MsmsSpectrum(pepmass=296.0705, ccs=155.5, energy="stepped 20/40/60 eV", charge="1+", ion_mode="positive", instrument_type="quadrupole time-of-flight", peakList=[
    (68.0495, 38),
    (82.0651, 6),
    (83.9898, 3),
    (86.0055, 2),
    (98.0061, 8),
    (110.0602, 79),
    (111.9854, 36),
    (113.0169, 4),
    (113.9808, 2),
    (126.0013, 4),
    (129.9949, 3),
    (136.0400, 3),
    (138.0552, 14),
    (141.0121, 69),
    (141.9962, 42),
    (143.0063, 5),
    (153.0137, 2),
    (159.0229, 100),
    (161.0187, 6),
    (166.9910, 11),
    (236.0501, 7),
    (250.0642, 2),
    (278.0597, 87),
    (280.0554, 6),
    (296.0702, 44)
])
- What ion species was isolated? [M+H]+
- Neutral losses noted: H2O (water) to 278.0597
- Molecular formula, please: C12H13N3O4S
- Candidate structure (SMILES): Cc1noc(C)c1CC(=O)NCc1nc(C(=O)O)cs1
